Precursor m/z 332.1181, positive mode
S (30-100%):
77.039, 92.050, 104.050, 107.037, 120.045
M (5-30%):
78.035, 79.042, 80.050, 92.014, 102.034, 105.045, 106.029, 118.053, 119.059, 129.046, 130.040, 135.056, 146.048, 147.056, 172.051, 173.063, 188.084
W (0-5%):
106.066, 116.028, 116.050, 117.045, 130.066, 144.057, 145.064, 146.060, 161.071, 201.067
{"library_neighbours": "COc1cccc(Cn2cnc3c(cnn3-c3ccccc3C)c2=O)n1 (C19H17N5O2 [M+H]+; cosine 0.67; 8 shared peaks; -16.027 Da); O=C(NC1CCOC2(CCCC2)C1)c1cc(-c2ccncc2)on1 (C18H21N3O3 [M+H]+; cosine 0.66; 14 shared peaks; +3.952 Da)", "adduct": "[M+H]+", "formula": "C15H17N5O2S", "smiles": "CCCc1noc2nc(CC)cc(C(=O)N(C)c3nncs3)c12", "instrument": "Bruker timsTOF Pro 2", "collision_energy": "60 eV", "ccs": "173.1"}
